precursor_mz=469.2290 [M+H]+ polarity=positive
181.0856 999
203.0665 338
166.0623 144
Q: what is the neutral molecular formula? C27H30F2N2O3. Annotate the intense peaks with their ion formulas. 203.0665 C13H9F2+, 181.0856 C10H13O3+, 166.0623 C9H10O3+. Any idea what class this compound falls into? Benzene and substituted derivatives / Diphenylmethanes. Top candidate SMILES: COc1ccc(CN2CCN(C(c3ccc(F)cc3)c3ccc(F)cc3)CC2)c(OC)c1OC. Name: lomerizine. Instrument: Orbitrap ID-X. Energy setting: NCE 30%.
